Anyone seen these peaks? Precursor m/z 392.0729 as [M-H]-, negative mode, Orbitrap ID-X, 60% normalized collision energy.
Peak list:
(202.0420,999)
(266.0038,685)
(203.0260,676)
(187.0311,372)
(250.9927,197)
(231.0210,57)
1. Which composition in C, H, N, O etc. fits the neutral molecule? C19H20ClNO4S
2. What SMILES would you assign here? O=C(O)C1(NS(=O)(=O)c2ccc(-c3ccc(Cl)cc3)cc2)CCCCC1
